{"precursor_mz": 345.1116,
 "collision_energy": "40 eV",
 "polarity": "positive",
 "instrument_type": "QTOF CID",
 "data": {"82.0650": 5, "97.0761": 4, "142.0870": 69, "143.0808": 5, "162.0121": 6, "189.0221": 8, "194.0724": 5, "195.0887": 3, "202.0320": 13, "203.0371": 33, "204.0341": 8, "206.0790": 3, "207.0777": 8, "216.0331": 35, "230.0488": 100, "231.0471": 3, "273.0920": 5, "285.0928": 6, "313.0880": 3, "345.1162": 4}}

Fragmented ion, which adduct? [M+H]+
Neutral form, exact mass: 344.1040
What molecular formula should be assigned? C17H17ClN4O2
Identify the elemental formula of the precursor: C17H18ClN4O2+
Give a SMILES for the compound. COCC(=O)N1CCN(c2c(C#N)cnc3ccc(Cl)cc23)CC1
